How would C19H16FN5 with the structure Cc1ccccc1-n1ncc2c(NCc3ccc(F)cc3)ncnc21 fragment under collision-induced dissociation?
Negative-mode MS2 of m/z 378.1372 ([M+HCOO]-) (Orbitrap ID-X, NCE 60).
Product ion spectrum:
       m/z  Rel. Int.
    44.998         19
    64.006         19
    65.014         11
    90.009         18
   106.028         11
   131.061         14
   132.031          9
   155.061         45
   173.052         11
   182.072         14
   195.067         17
   196.075         12
   208.062         85
   209.083         18
   222.078        100
   332.132         64
